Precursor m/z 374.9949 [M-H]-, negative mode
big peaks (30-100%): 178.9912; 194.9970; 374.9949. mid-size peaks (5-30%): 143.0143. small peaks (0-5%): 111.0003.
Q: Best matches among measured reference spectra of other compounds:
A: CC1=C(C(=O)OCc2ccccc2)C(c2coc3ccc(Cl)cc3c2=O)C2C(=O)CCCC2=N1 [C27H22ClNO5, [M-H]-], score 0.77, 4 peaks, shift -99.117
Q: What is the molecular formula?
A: C17H10Cl2N2O4
Q: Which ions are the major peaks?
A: 194.9970 C8H4ClN2O2-; 178.9912 C9H4ClO2-; 143.0143 C9H3O2-; 111.0003 C6H4Cl-
Q: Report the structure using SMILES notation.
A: NC(=O)c1ccc(Cl)c(NC(=O)c2cc(=O)c3cc(Cl)ccc3o2)c1
Q: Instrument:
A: Bruker timsTOF Pro 2
Q: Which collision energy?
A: 20/40/60 eV combined
Q: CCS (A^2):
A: 185.5
